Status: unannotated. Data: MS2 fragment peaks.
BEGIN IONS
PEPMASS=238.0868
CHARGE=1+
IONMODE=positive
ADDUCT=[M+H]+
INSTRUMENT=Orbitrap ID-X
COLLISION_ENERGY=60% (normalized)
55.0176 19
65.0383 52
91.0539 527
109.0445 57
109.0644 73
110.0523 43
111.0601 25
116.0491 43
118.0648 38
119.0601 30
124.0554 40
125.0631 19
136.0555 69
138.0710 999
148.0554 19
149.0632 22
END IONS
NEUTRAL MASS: 237.0801
PRECURSOR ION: C12H13FNO3+
FRAGMENTS: 138.0710 C8H9FN+, 136.0555 C8H7FN+, 124.0554 C7H7FN+, 118.0648 C8H8N+, 116.0491 C8H6N+, 110.0523 C7H7F+, 109.0445 C7H6F+, 91.0539 C7H7+
DIAGNOSTIC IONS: 109.0445 = fluorobenzyl
FORMULA: C12H12FNO3
RDBE: 7
GROUPS: carboxylic acid, lactam, benzene ring, aryl fluoride
SMILES: Cc1ccc(N2CC(C(=O)O)CC2=O)c(F)c1
NAME: 1-(2-fluoro-4-methylphenyl)-5-oxopyrrolidine-3-carboxylic acid
